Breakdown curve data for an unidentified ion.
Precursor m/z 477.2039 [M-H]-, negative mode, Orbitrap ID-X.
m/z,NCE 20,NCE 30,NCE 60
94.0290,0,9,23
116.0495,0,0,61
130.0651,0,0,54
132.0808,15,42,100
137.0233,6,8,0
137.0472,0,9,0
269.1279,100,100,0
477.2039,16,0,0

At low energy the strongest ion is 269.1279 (C16H17N2O2-), but at high energy 132.0808 (C9H10N-) outgrows it.
Fragment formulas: 269.1279 C16H17N2O2-, 132.0808 C9H10N-, 130.0651 C9H8N-, 116.0495 C8H6N-, 94.0290 C5H4NO-. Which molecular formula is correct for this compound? C27H30N2O6. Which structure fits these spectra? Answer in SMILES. COc1ccc(CCNC(=O)COc2coc(CN3c4ccccc4CC3C)cc2=O)cc1OC.
